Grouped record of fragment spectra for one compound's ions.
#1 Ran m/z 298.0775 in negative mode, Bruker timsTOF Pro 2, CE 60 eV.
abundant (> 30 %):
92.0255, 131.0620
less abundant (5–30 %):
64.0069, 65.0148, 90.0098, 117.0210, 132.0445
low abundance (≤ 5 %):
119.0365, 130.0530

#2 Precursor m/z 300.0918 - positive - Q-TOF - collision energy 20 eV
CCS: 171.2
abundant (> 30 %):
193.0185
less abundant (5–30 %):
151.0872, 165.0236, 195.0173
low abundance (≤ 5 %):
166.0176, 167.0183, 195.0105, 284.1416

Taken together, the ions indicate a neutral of 299.0848 from 298.0775 as [M-H]-; 299.0845 from 300.0918 as [M+H]+.
1. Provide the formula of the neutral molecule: C14H13N5OS
2. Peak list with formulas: from the [M+H]+ precursor, 193.0185 C7H5N4OS+, 165.0236 C6H5N4S+
3. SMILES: c1(N)nc(SCC(=O)Nc2cccc(C)c2)ncc1C#N
